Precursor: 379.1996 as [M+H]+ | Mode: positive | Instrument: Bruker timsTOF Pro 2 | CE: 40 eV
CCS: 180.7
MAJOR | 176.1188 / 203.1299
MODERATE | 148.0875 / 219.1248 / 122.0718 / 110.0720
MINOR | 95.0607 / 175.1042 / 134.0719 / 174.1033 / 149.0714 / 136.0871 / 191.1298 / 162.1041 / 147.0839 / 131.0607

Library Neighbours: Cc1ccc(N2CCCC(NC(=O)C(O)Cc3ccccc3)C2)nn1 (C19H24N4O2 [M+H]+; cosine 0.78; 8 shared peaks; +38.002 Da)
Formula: C19H22N8O
Rdbe: 13
Groups: amide, benzene ring, piperidine
Smiles: n1c(-c2ccccc2)nnn1CC(=O)NC1CCCN(c2ccc(C)nn2)C1
